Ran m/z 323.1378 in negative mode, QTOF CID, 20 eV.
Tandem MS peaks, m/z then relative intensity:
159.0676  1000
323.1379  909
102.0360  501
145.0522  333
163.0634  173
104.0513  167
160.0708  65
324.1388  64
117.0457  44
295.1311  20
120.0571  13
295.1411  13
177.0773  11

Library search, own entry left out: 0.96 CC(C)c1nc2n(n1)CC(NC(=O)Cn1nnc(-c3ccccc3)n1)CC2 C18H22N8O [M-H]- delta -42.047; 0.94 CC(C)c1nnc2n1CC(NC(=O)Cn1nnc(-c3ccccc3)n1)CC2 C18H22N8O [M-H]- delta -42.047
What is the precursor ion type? [M-H]-
Q: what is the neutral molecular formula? C15H16N8O
SMILES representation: O=C(Cn1nnc(-c2ccccc2)n1)NC1CCc2ncnn2C1
